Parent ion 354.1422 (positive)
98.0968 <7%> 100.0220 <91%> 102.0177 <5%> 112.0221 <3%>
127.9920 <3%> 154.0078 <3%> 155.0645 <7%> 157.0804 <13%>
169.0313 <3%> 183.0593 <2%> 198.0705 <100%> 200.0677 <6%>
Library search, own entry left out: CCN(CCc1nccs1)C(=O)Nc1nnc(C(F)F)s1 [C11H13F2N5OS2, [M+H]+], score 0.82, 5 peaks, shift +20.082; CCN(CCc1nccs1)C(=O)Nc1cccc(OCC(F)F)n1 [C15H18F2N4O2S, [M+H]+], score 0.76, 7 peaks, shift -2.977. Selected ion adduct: [M+H]+. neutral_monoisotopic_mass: 353.1344. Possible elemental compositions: C14H22ClF6N (+1.2 ppm), C15H23N5OS2 (+1.5 ppm), C13H28N3O2PS2 (-3.2 ppm), C19H19N3O4 (-7.5 ppm), C12H25ClN5O3P (-9.7 ppm); 64 CHNOPSFCl formulas within 10 ppm. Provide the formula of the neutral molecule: C15H23N5OS2. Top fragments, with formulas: 198.0705 C8H12N3OS+; 157.0804 C7H13N2S+; 155.0645 C7H11N2S+; 154.0078 C5H4N3OS+; 100.0220 C4H6NS+. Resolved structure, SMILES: CCC(CC)c1nnc(NC(=O)N(CC)CCc2nccs2)s1. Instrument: Bruker timsTOF Pro 2. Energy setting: 40 eV. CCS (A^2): 185.5.
